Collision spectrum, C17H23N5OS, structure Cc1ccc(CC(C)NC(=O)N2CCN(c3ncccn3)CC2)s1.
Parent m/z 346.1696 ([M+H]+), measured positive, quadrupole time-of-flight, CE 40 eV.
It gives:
80.050:2 "C5H6N+";95.061:3 "C5H7N2+";111.027:4 "C6H7S+";122.072:100 "C6H8N3+";139.058:6 "C8H11S+";148.087:10 "C8H10N3+";149.083:9 "C7H9N4+";165.114:23 "C8H13N4+";191.093:8 "C9H11N4O+"
